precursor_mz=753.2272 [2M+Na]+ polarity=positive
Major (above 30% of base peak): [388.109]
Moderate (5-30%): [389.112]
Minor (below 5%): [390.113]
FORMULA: C17H17F2N3O4
PRECURSOR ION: C34H34F4N6NaO8+
INSTRUMENT: Bruker timsTOF Pro 2
COLLISION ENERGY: 20 eV
CCS: 268.6
